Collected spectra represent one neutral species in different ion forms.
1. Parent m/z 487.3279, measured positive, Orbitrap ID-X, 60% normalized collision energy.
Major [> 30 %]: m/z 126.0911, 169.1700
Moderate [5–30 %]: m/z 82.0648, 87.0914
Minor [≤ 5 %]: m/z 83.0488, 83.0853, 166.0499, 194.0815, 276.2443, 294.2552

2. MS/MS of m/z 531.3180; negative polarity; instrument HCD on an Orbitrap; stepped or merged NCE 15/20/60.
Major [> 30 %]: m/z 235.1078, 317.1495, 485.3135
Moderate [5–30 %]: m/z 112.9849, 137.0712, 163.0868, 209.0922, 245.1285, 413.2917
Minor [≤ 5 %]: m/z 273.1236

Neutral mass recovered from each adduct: 486.3206 from 487.3279 as [M+H]+; 486.3198 from 531.3180 as [M+HCOO]-.
{"formula": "C27H42N4O4", "fragments": "from the [M+H]+ precursor, 294.2552 C17H32N3O+; 169.1700 C10H21N2+; 126.0911 C7H12NO+; 87.0914 C4H11N2+; 82.0648 C5H8N+", "smiles": "CCOC(=O)c1c(C)[nH]c(C(=O)N2CCC(CC(=O)N3CCN(C4CCCCC4)CC3)CC2)c1C"}
